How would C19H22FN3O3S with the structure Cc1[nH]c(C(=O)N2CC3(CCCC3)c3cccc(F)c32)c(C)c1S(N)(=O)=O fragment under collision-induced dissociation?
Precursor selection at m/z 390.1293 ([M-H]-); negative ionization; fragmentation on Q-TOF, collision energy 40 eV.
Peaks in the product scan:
77.965 / 0.07
78.973 / 0.06
79.980 / 0.13
277.135 / 0.06
290.143 / 0.09
291.146 / 0.06
370.123 / 1.00
